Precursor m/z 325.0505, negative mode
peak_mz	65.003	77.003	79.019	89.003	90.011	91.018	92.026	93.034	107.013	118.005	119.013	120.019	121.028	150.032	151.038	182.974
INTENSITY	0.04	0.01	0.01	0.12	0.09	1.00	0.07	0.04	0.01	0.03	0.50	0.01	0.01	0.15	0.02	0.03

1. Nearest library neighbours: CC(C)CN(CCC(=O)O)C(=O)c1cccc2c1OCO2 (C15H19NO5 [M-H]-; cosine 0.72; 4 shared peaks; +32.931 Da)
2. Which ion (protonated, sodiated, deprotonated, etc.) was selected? [M-H]-
3. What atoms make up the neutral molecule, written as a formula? C13H14N2O6S
4. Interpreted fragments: 150.032 C8H6O3-, 119.013 C7H3O2-, 118.005 C7H2O2-, 93.034 C6H5O-, 91.018 C6H3O-, 90.011 C6H2O-, 89.003 C6HO-, 65.003 C4HO-
5. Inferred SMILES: COC(=O)c1cc(S(=O)(=O)Nc2c(C)noc2C)ccc1O
6. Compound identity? methyl 5-[(3,5-dimethyl-1,2-oxazol-4-yl)sulfamoyl]-2-hydroxybenzoate
7. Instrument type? Bruker timsTOF Pro 2
8. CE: 60 eV
9. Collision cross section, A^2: 235.4
